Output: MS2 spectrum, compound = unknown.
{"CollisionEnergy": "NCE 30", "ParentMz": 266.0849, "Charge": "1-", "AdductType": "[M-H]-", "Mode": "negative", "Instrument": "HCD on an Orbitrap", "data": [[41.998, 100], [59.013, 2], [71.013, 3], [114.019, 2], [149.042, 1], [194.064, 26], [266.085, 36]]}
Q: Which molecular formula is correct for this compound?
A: C13H17NO3S
Q: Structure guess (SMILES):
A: s1c(C(=O)NCCC(=O)O)cc2c1CCCCC2
